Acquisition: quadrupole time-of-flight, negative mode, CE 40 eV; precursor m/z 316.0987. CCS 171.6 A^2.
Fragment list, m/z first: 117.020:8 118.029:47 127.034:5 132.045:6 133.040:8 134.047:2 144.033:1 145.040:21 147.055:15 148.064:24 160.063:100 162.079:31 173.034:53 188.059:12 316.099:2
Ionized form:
[M-H]-
PRECURSOR_FORMULA:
C13H14N7OS-
Annotate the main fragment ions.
188.059 C8H6N5O-; 173.034 C7H3N5O-; 162.079 C7H8N5-; 160.063 C7H6N5-; 148.064 C6H6N5-
Which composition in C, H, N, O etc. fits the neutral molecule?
C13H15N7OS
Does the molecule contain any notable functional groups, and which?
amide; aniline nitrogen; imidazole; thiazole; pyrimidine
Structure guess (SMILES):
Cc1nc(CNC(=O)CN(C)c2ncnc3nc[nH]c23)cs1
